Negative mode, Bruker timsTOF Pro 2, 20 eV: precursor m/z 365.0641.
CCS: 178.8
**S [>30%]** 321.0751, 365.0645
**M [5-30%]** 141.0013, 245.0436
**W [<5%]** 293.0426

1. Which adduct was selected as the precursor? [M-H]-
2. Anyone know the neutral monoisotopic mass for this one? 366.0708
3. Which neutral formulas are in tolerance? C16H15F5O2S (+0.2 ppm), C16H18N2O4S2 (+1.6 ppm), C19H20ClFS2 (+9.5 ppm); 159 CHNOPSFCl formulas within 10 ppm
4. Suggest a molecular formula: C16H18N2O4S2
5. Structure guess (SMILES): O=C(O)c1ccc(S(=O)(=O)N2CCN(Cc3cccs3)CC2)cc1
